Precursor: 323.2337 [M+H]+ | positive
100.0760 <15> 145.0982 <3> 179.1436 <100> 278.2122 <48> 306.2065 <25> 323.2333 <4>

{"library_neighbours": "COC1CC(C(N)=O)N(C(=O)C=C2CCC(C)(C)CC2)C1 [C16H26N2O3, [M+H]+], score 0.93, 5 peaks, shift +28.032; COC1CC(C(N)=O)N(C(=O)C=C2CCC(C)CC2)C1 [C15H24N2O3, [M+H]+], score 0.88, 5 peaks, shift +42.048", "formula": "C18H30N2O3", "precursor_ion": "C18H31N2O3+", "neutral_losses": "H3N (ammonia) to 306.2065; CH3NO (formamide (or NH3 + CO)) to 278.2122", "smiles": "COC1CC(C(N)=O)N(C(=O)C=C2CCC(C(C)(C)C)CC2)C1", "instrument": "Bruker timsTOF Pro 2", "collision_energy": "20 eV", "ccs": "187.1"}
